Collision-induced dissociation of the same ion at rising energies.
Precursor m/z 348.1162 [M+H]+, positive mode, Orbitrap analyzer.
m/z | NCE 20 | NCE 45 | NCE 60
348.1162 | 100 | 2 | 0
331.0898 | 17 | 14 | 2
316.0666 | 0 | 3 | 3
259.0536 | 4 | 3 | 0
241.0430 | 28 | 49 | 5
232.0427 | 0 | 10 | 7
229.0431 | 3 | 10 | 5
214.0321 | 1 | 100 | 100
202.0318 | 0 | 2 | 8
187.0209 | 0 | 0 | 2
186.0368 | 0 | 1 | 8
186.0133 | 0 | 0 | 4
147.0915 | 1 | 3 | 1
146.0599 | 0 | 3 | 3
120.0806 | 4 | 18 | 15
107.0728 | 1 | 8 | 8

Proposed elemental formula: C20H17N3OS
Connectivity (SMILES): O=c1[nH]c(CNc2cccc(C)c2)nc2scc(-c3ccccc3)c12
